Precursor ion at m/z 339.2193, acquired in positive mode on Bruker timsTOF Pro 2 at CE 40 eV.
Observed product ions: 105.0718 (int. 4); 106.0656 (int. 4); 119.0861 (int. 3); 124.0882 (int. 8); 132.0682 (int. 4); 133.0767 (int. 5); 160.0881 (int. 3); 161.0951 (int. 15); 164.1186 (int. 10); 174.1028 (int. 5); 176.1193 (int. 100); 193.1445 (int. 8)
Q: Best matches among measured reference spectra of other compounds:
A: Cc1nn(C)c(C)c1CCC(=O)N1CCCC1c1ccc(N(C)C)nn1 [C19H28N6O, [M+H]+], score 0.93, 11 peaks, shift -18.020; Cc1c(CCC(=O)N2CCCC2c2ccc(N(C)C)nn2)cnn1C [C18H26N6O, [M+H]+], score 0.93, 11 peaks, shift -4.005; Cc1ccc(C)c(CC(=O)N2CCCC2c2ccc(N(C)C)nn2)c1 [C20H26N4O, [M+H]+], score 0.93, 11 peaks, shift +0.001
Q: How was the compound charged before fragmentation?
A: [M+H]+
Q: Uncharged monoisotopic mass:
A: 338.2107
Q: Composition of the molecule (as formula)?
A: C20H26N4O
Q: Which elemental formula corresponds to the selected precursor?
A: C20H27N4O+
Q: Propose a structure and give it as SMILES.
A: Cc1ccccc1CCC(=O)N1CCCC1c1ccc(N(C)C)nn1
